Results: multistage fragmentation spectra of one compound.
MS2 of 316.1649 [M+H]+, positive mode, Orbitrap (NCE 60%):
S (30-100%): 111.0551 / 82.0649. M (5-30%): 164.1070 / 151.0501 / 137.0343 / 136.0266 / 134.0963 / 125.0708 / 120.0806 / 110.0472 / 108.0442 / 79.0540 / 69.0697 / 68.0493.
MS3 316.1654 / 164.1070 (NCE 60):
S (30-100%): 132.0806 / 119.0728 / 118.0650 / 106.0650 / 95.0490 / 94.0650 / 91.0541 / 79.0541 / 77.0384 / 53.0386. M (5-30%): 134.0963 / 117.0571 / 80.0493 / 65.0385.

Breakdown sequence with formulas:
C17H22N3O3+, minus C7H8N2O2 gives C10H14NO+
Based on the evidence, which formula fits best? C17H21N3O3
Compound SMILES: n1cccc(NC(=O)CC2(n3cccc3)CCOCC2)c1OC
So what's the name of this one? EiM08-38832
